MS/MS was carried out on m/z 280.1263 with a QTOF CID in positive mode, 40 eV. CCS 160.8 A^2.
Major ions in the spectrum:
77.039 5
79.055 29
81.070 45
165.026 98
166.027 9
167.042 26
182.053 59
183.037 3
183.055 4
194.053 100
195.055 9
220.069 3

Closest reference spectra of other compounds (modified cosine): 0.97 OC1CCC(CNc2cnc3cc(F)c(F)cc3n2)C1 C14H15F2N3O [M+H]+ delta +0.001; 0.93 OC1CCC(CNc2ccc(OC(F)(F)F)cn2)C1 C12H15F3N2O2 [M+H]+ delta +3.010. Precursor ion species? [M+H]+. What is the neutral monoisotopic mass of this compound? 279.1183. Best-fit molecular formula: C14H15F2N3O. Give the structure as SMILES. OC1CCCC1CNc1cnc2cc(F)c(F)cc2n1.
